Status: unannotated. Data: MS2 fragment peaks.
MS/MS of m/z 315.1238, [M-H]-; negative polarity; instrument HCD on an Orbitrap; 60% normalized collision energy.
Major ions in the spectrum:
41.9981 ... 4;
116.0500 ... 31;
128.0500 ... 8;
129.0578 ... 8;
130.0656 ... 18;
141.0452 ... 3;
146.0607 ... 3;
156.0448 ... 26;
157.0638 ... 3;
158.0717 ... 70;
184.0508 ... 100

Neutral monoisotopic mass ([M-H]-): 315.1238 + 1.0073 = 316.1311 Da
We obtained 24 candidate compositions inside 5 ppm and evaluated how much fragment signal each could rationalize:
C9H14F2N10O -3.0 ppm, 100%
C13H20F4O4 +4.1 ppm, 63%
C19H16N4O -4.2 ppm, 100%
Rather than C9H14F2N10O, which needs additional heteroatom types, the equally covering C19H16N4O is selected (-4.2 ppm, RDBE 14).
Fragment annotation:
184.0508 C10H6N3O-, loss of C9H9N
158.0717 C9H8N3-, loss of C10H7NO
156.0448 C10H6NO-, loss of C9H9N3
130.0656 C9H8N-, loss of C10H7N3O
129.0578 C9H7N-, loss of C10H8N3O
128.0500 C9H6N-, loss of C10H9N3O
116.0500 C8H6N-, loss of C11H9N3O
The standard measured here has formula C19H16N4O and structure O=C(Cn1ccc2ccccc21)Nc1ccc(-c2ccn[nH]2)cc1.
